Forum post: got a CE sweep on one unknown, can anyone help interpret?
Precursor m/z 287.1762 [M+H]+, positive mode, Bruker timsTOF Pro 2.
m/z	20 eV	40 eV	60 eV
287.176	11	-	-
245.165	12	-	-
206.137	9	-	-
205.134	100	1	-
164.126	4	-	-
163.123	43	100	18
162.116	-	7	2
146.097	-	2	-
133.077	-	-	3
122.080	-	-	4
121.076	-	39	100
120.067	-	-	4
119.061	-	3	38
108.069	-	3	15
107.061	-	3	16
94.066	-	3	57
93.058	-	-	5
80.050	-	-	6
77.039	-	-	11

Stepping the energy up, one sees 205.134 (C12H17N2O+) lose its lead to 121.076 (C7H9N2+).
Suggest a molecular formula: C17H22N2O2
What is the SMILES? CC(=O)N1CC(C)CN(C(=O)C2CCC2)c2ccccc21
Compound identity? 1-(5-cyclobutanecarbonyl-3-methyl-2,3,4,5-tetrahydro-1H-1,5-benzodiazepin-1-yl)ethan-1-one
